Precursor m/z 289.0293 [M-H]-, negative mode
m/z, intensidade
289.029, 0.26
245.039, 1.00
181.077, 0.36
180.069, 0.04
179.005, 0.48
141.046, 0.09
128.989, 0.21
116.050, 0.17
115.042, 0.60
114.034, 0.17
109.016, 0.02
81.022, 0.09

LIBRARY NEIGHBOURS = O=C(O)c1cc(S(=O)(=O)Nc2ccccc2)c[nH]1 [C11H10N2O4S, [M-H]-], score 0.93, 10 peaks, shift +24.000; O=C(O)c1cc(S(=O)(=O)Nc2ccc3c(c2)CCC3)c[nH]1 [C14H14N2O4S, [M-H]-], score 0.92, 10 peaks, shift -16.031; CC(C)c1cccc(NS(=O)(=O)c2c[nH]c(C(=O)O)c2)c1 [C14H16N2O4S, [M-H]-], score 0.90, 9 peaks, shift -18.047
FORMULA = C13H10N2O4S
NAME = 4-[(3-ethynylphenyl)sulfamoyl]-1H-pyrrole-2-carboxylic acid
SMILES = c1(NS(=O)(=O)c2c[nH]c(C(=O)O)c2)cccc(C#C)c1
INSTRUMENT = Bruker timsTOF Pro 2
COLLISION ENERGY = 20/40/60 eV combined
CCS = 161.3
